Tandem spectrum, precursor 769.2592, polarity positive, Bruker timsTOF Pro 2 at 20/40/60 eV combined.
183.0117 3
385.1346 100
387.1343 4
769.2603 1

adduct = [2M+H]+
formula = C19H20N4O3S
